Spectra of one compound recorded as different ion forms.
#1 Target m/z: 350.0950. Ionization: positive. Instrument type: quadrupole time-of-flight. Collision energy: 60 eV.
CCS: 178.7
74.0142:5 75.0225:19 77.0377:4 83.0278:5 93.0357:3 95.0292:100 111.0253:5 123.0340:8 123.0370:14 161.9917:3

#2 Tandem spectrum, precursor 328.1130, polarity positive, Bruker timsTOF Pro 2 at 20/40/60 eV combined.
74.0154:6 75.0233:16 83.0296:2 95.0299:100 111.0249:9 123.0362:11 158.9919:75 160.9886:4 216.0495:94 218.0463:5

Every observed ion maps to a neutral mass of 327.1058 from 350.0950 as [M+Na]+, 327.1057 from 328.1130 as [M+H]+.
{"formula": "C14H18FN3O3S", "fragments": "from the [M+Na]+ precursor, 95.0292 C6H4F+; 77.0377 C6H5+; 75.0225 C6H3+", "smiles": "CCCc1nc(CN(CC)S(=O)(=O)c2ccccc2F)no1"}
